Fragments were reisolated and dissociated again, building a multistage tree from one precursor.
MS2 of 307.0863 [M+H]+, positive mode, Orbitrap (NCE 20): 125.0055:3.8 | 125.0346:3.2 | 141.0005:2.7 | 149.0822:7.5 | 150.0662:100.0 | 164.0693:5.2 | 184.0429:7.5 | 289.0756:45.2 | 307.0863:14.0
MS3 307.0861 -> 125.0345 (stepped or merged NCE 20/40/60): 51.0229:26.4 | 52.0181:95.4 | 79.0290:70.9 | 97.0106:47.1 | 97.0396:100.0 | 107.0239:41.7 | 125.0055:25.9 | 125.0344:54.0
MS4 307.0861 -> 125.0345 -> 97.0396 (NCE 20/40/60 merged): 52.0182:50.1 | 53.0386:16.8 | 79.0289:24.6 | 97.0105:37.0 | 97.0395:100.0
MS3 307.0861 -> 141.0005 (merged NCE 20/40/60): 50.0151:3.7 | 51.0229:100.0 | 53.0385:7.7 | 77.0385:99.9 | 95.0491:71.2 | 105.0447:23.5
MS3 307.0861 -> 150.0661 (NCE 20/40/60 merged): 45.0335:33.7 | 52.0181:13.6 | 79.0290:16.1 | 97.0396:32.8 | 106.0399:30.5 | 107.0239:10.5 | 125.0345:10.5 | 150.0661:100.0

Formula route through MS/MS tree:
C13H15N4O3S+ -(C7H10N4O)-> C6H5O2S+
C13H15N4O3S+ -(C6H7NO2S)-> C7H8N3O+
- MolecularFormula: C13H14N4O3S
- SMILES: O=C(NCCNS(=O)(=O)c1ccccc1)c1cnccn1
